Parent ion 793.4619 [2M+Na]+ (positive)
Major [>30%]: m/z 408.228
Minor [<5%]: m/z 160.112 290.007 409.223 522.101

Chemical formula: C22H31N3O3. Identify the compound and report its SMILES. O=C(C1CCCN(C(=O)C2CCCN2Cc2ccccc2)C1)N1CCOCC1. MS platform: Bruker timsTOF Pro 2. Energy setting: 20/40/60 eV combined.
